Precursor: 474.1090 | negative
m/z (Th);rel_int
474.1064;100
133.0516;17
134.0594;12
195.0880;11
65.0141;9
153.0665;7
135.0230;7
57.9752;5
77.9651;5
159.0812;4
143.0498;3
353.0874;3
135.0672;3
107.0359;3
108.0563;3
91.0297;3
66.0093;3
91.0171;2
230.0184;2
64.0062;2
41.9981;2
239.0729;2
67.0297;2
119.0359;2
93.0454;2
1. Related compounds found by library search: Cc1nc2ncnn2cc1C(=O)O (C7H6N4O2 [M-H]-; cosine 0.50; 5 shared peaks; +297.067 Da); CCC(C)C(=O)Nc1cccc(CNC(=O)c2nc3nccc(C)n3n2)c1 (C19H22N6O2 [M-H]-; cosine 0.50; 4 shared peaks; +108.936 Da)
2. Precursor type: [M-H]-
3. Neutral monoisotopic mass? 475.1160
4. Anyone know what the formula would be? C18H23F2N5O4S2
5. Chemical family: Aryl thioethers
6. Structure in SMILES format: CC(Nc1cc(NS(=O)(=O)N2CCC2)nc(SCc2cccc(F)c2F)n1)C(O)CO
7. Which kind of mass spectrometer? Orbitrap ID-X
8. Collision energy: stepped or merged NCE 20/45/60
